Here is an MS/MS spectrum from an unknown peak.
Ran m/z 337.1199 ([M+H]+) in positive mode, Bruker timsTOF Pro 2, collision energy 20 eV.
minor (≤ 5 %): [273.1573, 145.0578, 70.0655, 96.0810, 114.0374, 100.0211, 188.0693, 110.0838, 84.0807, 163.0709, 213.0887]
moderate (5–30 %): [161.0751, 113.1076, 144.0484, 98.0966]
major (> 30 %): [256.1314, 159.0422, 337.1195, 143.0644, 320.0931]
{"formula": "C14H19F3N2O2S", "smiles": "CC1CC(N)CCN1S(=O)(=O)Cc1cccc(C(F)(F)F)c1"}
